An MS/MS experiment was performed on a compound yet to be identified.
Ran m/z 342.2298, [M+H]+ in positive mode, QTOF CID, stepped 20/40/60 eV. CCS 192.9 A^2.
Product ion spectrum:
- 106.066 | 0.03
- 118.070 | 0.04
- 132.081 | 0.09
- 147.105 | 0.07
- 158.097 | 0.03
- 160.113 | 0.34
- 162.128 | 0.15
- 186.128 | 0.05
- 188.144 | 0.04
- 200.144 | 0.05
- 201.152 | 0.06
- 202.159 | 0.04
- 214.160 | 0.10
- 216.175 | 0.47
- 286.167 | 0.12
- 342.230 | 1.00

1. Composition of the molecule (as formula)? C19H27N5O
2. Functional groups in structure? amide, aniline nitrogen, benzene ring, piperidine
3. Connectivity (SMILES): Cn1cc(C(=O)NC2CCN(c3ccc(C(C)(C)C)cc3)CC2)nn1
